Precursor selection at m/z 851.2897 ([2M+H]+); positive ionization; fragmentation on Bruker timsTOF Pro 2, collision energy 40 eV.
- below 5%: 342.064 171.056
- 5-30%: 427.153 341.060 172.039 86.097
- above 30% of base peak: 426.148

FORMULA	C22H23N3O4S
NAME	2-hydroxy-N-{[2-(piperidine-1-sulfonyl)phenyl]methyl}quinoline-4-carboxamide
SMILES	O=C(NCc1ccccc1S(=O)(=O)N1CCCCC1)c1cc(O)nc2ccccc12
